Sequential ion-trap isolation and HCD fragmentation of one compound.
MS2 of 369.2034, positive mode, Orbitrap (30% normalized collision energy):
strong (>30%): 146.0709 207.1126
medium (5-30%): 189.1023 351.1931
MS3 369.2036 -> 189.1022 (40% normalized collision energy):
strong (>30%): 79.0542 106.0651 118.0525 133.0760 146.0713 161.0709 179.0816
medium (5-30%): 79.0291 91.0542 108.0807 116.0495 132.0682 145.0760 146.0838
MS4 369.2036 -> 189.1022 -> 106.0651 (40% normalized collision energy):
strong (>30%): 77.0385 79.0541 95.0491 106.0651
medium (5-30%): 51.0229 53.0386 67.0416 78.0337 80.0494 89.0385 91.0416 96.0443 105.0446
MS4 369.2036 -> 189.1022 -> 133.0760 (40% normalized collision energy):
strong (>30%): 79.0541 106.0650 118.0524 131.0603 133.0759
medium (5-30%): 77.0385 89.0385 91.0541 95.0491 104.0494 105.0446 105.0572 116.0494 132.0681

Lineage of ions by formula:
C19H25N6O2+ -(C8H12N4O)-> C11H13N2O+ -(C4H5NO)-> C7H8N+
C19H25N6O2+ -(C8H12N4O)-> C11H13N2O+ -(C3H4O)-> C8H9N2+
Fragmented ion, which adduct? [M+H]+
Which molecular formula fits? C19H24N6O2
Assigned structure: CCn1nc2c(c1C(=O)NCc1nnc3ccc(C)cn13)CC(C)OC2C
